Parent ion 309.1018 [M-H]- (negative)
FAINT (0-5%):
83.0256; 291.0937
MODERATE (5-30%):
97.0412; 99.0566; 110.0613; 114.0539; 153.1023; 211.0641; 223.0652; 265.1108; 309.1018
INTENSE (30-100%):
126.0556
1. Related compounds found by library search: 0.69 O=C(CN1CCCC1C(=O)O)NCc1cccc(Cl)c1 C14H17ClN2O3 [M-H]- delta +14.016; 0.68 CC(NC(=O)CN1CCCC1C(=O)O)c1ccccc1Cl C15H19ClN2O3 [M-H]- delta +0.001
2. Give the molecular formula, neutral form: C15H19ClN2O3
3. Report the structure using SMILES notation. CC(NC(=O)CN1CCC(C(=O)O)C1)c1ccccc1Cl
4. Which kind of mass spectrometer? Bruker timsTOF Pro 2
5. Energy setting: 40 eV
6. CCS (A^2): 172.6
